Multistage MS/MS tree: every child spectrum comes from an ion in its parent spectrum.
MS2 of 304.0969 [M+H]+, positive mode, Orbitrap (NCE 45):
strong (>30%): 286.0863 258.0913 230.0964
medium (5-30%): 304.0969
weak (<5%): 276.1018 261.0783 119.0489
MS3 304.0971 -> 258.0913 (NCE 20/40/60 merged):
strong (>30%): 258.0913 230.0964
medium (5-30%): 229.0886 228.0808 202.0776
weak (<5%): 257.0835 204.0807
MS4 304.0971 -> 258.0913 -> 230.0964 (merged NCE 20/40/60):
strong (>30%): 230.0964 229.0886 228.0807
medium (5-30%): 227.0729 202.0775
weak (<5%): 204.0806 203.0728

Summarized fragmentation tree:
C19H14NO3+ -(CH2O2)-> C18H12NO+ -(CO)-> C17H12N+
Question: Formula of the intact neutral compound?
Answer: C19H13NO3
Question: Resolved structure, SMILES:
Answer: c1(C)ccc2cc(-c3nc4ccccc4cc3C(=O)O)oc2c1
